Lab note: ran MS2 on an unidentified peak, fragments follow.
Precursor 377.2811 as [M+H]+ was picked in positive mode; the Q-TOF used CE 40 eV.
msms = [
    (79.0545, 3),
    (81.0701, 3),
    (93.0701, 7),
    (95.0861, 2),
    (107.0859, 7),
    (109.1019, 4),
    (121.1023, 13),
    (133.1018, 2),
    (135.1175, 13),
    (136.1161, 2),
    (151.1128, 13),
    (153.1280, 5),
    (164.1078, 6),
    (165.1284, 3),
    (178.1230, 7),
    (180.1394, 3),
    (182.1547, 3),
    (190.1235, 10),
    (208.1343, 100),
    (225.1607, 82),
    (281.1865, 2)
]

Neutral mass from [M+H]+: 377.2811 - 1.0073 = 376.2738 Da.
Entry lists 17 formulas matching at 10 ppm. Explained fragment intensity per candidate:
C15H36N8OS +1.4 ppm, 91%
C22H36N2O3 +3.3 ppm, 99%
C17H37ClN6O +5.5 ppm, 69%
Fragments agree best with C22H36N2O3, which has 6 rings plus double bonds and a +3.3 ppm error.
Taking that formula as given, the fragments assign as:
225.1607 C12H21N2O2+, loss of C10H16O
208.1343 C12H18NO2+, loss of C10H19NO
151.1128 C10H15O+, loss of C12H22N2O2
135.1175 C10H15+, loss of C12H22N2O3
121.1023 C9H13+, loss of C13H24N2O3
Candidate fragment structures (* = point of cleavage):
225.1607 *NC(=O)N1CC2(CCOCC2)C2CCCC21
208.1343 *C(=O)N1CC2(CCOCC2)C2CCCC21
151.1128 *C1CCOC2(CCCCC2)C1
It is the C22H36N2O3 compound drawn as O=C(NC1CCOC2(CCCCC2)C1)N1CC2(CCOCC2)C2CCCC21.
